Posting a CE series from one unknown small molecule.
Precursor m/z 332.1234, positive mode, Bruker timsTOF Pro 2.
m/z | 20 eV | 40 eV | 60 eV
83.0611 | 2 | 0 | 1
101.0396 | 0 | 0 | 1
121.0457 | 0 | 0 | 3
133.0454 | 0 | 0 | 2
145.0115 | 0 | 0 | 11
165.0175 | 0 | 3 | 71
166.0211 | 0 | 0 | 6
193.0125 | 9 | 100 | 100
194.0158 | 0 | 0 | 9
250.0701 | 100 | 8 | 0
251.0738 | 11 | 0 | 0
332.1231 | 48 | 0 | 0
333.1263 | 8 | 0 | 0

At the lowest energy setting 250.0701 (C13H13FNOS+) is the base peak; at the highest, 193.0125 (C10H6FOS+) is.
1. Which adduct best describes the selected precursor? [M+H]+
2. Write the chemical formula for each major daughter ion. 250.0701 C13H13FNOS+; 193.0125 C10H6FOS+; 165.0175 C9H6FS+
3. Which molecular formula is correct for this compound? C17H18FN3OS
4. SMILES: Cc1c(C(=O)NCCCn2ccnc2C)sc2cccc(F)c12
5. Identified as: 4-fluoro-3-methyl-N-[3-(2-methyl-1H-imidazol-1-yl)propyl]-1-benzothiophene-2-carboxamide
